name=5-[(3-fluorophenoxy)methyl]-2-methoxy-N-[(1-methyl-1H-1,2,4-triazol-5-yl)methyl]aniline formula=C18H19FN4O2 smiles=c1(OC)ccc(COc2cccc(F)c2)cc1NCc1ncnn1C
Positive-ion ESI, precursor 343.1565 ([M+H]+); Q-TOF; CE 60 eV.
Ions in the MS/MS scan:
77.039:6[C6H5+] 79.054:4[C6H7+] 84.056:25[C3H6N3+] 91.054:3[C7H7+] 106.042:5 106.066:5[C7H8N+] 120.045:3[C7H6NO+] 121.053:12 133.053:10 134.061:100[C8H8NO+] 136.076:6[C8H10NO+] 147.068:4 148.076:13[C9H10NO+] 158.072:3 173.096:3 200.105:5[C13H14NO+]
